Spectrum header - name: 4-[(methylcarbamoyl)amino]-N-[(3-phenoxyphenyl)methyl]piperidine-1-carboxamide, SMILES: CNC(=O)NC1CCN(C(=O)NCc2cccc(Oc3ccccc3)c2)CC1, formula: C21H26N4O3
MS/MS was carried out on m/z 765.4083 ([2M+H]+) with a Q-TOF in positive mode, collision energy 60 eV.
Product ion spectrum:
```
#1 84.081:13 C5H10N+
#2 101.107:8 C5H13N2+
#3 127.087:100 C6H11N2O+
#4 153.068:7 C7H9N2O2+
#5 158.130:6 C7H16N3O+
#6 180.112:3
#7 183.081:35 C13H11O+
#8 309.161:3 C19H21N2O2+
#9 326.185:5 C19H24N3O2+
#10 352.166:49 C20H22N3O3+
```
Collision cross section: 264.5
